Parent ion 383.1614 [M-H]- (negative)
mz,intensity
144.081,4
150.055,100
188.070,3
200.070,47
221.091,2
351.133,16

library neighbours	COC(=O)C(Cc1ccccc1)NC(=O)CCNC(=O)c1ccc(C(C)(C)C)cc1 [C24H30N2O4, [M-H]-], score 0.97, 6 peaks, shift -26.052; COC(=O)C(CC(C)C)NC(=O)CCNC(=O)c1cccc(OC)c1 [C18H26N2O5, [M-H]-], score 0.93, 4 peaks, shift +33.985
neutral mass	384.1685
formula	C21H24N2O5
smiles	COC(=O)C(Cc1ccccc1)NC(=O)CCNC(=O)c1cccc(OC)c1
instrument	Orbitrap ID-X
collision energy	NCE 20
